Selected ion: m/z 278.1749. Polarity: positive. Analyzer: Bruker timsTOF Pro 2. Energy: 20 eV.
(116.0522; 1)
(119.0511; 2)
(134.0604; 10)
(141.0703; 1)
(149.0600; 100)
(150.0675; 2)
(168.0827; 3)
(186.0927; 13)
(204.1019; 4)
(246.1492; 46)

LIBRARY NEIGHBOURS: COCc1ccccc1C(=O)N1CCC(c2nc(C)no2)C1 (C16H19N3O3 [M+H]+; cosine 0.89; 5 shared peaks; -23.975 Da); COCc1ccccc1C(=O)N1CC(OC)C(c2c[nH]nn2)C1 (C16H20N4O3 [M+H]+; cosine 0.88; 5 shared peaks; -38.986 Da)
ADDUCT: [M+H]+
NEUTRAL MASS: 277.1678
CANDIDATE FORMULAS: C16H23NO3 (-0.6 ppm), C10H24N5O2P (+3.1 ppm), C9H20FN7O2 (+5.0 ppm), C14H20FN5 (-9.6 ppm); 10 CHNOPSFCl formulas within 10 ppm
FORMULA: C16H23NO3
PRECURSOR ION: C16H24NO3+
FRAGMENTS: 246.1492 C15H20NO2+, 204.1019 C12H14NO2+, 186.0927 C12H12NO+, 149.0600 C9H9O2+, 134.0604 C8H8NO+
NEUTRAL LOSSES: CH4O (methanol) to 246.1492
NAME: 2-(methoxymethyl)-N-[(1s,3s)-3-(propan-2-yloxy)cyclobutyl]benzamide
SMILES: COCc1ccccc1C(=O)NC1CC(OC(C)C)C1
